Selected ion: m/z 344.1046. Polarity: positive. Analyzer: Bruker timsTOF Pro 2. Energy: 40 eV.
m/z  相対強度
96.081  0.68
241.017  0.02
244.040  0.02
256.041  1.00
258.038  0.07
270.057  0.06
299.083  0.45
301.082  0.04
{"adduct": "[M+H]+", "formula": "C15H16F3N3OS", "fragments": "299.083 C14H14F3N2S+; 256.041 C12H9F3NS+; 96.081 C6H10N+", "smiles": "NC(=O)CN1CCC(c2nc3cc(C(F)(F)F)ccc3s2)CC1"}
